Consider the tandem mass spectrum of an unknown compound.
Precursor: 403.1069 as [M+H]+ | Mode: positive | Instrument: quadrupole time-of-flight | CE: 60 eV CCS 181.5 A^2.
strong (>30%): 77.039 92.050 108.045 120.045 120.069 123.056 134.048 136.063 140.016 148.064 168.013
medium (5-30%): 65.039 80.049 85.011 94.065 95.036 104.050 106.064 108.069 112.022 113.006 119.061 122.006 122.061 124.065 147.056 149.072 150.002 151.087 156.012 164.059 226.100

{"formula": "C18H18N4O5S", "smiles": "COc1ccc(NC(C)=O)cc1NC(=O)CN1C=Nc2ccccc2S1(=O)=O", "name": "2-(1,1-dioxo-2H-1lambda6,2,4-benzothiadiazin-2-yl)-N-(5-acetamido-2-methoxyphenyl)acetamide"}
